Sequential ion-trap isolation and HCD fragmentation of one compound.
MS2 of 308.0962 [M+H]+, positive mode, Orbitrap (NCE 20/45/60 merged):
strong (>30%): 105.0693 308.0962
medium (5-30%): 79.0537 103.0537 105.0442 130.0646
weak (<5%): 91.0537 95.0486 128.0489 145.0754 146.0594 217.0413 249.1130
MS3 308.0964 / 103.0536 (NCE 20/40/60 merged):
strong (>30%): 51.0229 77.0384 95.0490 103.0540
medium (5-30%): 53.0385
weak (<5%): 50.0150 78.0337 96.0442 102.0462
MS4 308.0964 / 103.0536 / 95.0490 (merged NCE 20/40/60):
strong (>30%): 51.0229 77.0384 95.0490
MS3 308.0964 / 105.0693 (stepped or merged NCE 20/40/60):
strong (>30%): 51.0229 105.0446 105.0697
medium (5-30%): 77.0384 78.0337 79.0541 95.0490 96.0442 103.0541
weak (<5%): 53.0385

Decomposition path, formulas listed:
C16H14N5S+, minus C8H7N5S gives C8H7+
C16H14N5S+, minus C8H5N5S gives C8H9+
- Molecular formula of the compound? C16H13N5S
- Translate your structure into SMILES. c12nnc(-c3ccccn3)n1nc(CCc1ccccc1)s2
